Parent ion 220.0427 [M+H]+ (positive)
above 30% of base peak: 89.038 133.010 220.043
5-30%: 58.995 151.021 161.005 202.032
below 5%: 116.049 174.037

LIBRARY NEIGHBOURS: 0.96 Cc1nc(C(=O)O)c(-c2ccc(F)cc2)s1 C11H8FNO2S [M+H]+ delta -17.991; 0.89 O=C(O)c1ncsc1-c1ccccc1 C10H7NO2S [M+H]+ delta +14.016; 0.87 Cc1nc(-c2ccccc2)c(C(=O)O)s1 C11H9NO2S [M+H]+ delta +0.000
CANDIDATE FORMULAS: C11H9NO2S (+0.1 ppm), C9H3F2N5 (-1.0 ppm), C6H12F3NS2 (-4.1 ppm); 5 CHNOPSFCl formulas within 5 ppm
FORMULA: C11H9NO2S
FRAGMENTS: 202.032 C11H8NOS+, 174.037 C10H8NS+
RDBE: 8
SMILES: Cc1nc(C(=O)O)c(-c2ccccc2)s1
INSTRUMENT: Orbitrap ID-X
COLLISION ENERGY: NCE 20/45/60 merged
